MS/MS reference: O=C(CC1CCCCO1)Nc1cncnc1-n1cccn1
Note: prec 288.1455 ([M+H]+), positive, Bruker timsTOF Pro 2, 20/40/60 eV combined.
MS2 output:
Big peaks (over 30%)	85.065 135.067 162.078 288.146
Mid-size peaks (5 to 30%)	108.056 136.051 188.057 220.108
CCS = 166.6
